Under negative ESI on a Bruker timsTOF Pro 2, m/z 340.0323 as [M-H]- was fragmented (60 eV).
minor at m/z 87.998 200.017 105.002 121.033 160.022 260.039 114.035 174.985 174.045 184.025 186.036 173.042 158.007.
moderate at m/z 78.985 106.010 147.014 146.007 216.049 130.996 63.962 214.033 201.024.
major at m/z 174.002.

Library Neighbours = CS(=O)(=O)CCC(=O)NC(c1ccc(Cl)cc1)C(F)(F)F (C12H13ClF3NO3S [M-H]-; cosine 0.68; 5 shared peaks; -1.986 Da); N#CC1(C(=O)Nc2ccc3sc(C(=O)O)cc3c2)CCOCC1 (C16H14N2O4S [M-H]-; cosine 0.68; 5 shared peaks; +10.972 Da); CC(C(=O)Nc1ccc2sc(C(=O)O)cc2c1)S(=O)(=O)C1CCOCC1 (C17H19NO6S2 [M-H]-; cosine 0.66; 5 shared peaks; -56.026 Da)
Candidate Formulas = C14H15NO5S2 (+1.2 ppm), C16H12N3O2PS (+2.3 ppm), C9H16ClF3NO5P (-3.2 ppm), C8H8F4N7O2P (-5.1 ppm), C18H7N5OS (+7.2 ppm); 105 CHNOPSFCl formulas within 10 ppm
Formula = C14H15NO5S2
Fragments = 216.049 C12H10NOS-, 214.033 C12H8NOS-, 174.002 C9H4NOS-, 146.007 C8H4NS-, 130.996 C8H3S-, 106.010 C3H6O2S-, 78.985 CH3O2S-, 63.962 O2S-
Smiles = c12ccc(NC(=O)C(C)(C)S(C)(=O)=O)cc1cc(C(=O)O)s2
